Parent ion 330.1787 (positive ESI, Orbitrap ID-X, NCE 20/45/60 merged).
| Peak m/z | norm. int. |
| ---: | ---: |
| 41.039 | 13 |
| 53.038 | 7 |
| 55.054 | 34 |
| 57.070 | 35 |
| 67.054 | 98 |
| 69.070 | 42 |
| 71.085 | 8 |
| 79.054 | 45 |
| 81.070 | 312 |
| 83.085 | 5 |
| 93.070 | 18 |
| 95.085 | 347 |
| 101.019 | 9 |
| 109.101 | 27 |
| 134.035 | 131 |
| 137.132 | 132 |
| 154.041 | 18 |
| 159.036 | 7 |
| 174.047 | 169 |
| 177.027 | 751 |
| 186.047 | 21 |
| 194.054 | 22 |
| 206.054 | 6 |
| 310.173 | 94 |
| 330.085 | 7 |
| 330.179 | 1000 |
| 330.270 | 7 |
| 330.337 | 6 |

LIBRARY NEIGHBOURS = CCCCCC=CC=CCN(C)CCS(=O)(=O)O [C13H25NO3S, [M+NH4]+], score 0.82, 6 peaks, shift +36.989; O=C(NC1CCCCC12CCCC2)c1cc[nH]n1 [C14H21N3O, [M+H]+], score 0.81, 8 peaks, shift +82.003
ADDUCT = [M+H]+
FORMULA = C16H22F3N3O
FRAGMENTS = 310.173 C16H22F2N3O+; 177.027 C6H4F3N2O+; 174.047 C6H6F2N3O+; 137.132 C10H17+; 134.035 C6H4N3O+; 95.085 C7H11+; 81.070 C6H9+; 67.054 C5H7+
SMILES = Cn1ncc(C(=O)N2CC3(C)CC2CC(C)(C)C3)c1C(F)(F)F
